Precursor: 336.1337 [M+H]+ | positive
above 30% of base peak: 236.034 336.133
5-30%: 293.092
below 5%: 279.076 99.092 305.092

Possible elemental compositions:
C11H21N5O5S (+0.2 ppm), C14H17F4N3O2 (+2.2 ppm), C16H18FN3O4 (-5.1 ppm), C8H23Cl2N7O3 (+7.4 ppm); 59 CHNOPSFCl formulas within 10 ppm
What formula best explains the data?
C14H17F4N3O2
Fragmentation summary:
293.092 C12H13F4N2O2+, 236.034 C9H6F4NO2+
SMILES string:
CN1CCN(C(=O)c2ccc(OCC(F)(F)C(F)F)nc2)CC1
Which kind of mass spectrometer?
Bruker timsTOF Pro 2
CE:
20 eV
Collision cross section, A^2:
183.8
